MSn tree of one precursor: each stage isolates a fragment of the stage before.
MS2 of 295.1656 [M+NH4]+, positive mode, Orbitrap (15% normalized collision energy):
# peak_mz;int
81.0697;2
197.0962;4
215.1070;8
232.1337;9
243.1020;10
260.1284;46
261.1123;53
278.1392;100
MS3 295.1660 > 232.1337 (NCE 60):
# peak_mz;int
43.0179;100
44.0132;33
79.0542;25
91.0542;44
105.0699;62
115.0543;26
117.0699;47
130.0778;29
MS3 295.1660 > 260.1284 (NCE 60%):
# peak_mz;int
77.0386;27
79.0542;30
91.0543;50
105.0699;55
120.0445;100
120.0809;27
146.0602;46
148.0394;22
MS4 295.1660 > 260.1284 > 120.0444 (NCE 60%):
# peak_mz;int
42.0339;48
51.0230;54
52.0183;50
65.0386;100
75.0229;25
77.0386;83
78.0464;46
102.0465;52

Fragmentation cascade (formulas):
C15H23N2O4+ -(CH5NO2)-> C14H18NO2+
C15H23N2O4+ -(H5NO)-> C15H18NO3+ -(C8H12O2)-> C7H6NO+
FORMULA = C15H19NO4
CLASS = Terpene lactones
SMILES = CC(=CC(=O)CC12C(=O)OC3(C)CCC1CC32)C(N)=O
NAME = Pinthunamide
